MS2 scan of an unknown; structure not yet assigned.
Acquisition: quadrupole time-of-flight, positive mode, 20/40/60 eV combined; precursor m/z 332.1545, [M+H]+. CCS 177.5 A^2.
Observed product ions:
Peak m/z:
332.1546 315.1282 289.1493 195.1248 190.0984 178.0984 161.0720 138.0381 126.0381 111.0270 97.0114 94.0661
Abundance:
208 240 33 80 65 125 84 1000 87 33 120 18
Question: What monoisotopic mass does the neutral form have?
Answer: 331.1467
Question: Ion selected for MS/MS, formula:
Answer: C16H22N5OS+
Question: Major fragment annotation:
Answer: 315.1282 C16H19N4OS+, 178.0984 C9H12N3O+, 161.0720 C9H9N2O+, 138.0381 C7H8NS+, 126.0381 C6H8NS+
Question: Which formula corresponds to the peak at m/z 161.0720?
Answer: C9H9N2O+
Question: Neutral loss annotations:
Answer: H3N (ammonia) to 315.1282
Question: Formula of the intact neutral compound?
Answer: C16H21N5OS
Question: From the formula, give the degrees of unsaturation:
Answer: 9
Question: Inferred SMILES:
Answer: NC(=O)c1cnn2c1CC(CNCc1nc3c(s1)CCC3)CC2
